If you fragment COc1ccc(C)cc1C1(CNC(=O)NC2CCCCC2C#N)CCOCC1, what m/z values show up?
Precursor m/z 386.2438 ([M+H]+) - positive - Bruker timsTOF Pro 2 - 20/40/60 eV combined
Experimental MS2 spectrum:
strong (>30%): 125.1080
medium (5-30%): 97.0653 105.0704 123.0811 135.0813 149.0605 158.0734 159.0807 160.0889 168.1138 172.0892 173.0969 175.1126 186.1048 189.1283 201.1283 219.1390 262.1444 264.1717 386.2448
